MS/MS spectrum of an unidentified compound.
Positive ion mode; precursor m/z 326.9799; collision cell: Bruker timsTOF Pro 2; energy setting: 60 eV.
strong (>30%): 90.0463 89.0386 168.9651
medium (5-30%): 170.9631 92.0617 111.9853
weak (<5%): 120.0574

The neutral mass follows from [M+H]+ as 326.9799 - 1.0073 = 325.9726 Da.
Allowing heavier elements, C12H11BrN2O2S fits at +0.5 ppm (RDBE 8).
Fragment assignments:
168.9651 C7H6Br+, loss of C5H6N2O2S
111.9853 C4H2NOS+, loss of C8H10BrNO
92.0617 C7H8+, loss of C5H4BrN2O2S
90.0463 C7H6+, loss of C5H6BrN2O2S
89.0386 C7H5+, loss of C5H7BrN2O2S
Here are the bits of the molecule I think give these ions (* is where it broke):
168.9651 *Cc1cccc(Br)c1*
111.9853 *C(=O)c1cscn1
Candidate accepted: COc1c(Br)cccc1CNC(=O)c1cscn1, C12H11BrN2O2S.
